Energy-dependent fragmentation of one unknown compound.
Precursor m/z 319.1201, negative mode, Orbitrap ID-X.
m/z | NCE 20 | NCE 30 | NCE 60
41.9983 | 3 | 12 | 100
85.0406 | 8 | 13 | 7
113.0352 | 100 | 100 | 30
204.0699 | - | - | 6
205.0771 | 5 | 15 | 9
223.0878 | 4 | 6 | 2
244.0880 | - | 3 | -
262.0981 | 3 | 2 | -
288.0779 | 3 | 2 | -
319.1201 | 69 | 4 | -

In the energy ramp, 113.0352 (C4H5N2O2-) starts as the base peak and 41.9983 (CNO-) ends as it.
{"adduct": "[M-H]-", "fragments": "205.0771 C14H9N2-; 113.0352 C4H5N2O2-; 85.0406 C3H5N2O-; 41.9983 CNO-", "formula": "C18H16N4O2", "smiles": "c1(-c2ccccn2)cc(C(=O)NCC(=O)NC)c2ccccc2n1"}
